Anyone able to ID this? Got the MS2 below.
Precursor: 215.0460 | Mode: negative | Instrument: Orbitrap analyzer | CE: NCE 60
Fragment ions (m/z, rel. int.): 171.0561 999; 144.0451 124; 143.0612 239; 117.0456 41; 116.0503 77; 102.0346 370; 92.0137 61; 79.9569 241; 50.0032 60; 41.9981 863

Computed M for [M-H]-: 215.0460 + 1.0073 = 216.0533
Candidate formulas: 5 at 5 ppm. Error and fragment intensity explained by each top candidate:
C9H10F2N2S 0.0 ppm, 26%
C11H8N2O3 -1.0 ppm, 92%
C6H9ClN6O +3.0 ppm, 32%
Second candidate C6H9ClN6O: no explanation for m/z 171.0561. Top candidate C11H8N2O3: C10H7N2O-.
Formula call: C11H8N2O3 | -1.0 ppm | RDBE 9
Interpretation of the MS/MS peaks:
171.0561 C10H7N2O-, loss of carbon dioxide (CO2)
143.0612 C9H7N2-, loss of C2O3
92.0137 C5H2NO-, loss of C6H5NO2
41.9981 CNO-, loss of C10H7NO2; cyanate
Cleavage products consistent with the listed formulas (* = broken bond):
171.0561 *c1ccc(-c2ccccn2)[nH]c1=O
92.0137 *c1ccc(*)c(=O)[nH]1
Pretty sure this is O=C(O)c1ccc(-c2ccccn2)[nH]c1=O - formula checks out as C11H8N2O3.
